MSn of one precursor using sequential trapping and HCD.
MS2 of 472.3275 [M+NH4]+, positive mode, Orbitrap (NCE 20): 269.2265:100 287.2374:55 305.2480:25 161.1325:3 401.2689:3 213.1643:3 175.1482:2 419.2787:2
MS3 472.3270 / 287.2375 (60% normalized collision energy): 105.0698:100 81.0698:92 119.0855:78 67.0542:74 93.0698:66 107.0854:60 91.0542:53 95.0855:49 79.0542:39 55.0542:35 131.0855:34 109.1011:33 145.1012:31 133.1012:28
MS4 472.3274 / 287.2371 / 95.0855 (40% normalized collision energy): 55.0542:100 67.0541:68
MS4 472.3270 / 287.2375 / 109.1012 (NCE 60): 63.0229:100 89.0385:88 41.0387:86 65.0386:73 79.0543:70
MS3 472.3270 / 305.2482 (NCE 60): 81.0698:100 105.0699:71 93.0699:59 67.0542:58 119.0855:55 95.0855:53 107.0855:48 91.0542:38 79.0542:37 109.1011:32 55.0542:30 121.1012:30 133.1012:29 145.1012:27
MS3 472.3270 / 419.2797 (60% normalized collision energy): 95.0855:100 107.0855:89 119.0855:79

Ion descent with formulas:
C25H46NO7+, minus C5H15NO6 gives C20H31O+, minus C13H20O gives C7H11+
C25H46NO7+, minus C5H15NO6 gives C20H31O+, minus C12H18O gives C8H13+
C25H46NO7+, minus C5H13NO5 gives C20H33O2+
C25H46NO7+, minus H7NO2 gives C25H39O5+
Formula: C25H42O7
Class: Prenol lipids / Diterpenoids
Smiles: C=C1C(OC2OCC(O)C(O)C2O)CC2C(C)(C)C(O)CCC2(C)C1CCC(C)=CCO
